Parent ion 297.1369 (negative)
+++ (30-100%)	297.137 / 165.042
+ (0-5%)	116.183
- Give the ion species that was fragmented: [M-H]-
- Which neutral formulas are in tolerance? C16H18N4O2 (+4.0 ppm), C11H24FN2O4P (-5.4 ppm), C13H22ClF3N2 (+6.1 ppm); 29 CHNOPSFCl formulas within 10 ppm
- From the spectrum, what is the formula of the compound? C16H18N4O2
- SMILES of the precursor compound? NC(=O)Cn1cc(NC(=O)Cc2ccc3c(c2)CCC3)cn1
- MS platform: Bruker timsTOF Pro 2
- CE: stepped 20/40/60 eV
- Collision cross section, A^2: 199.1
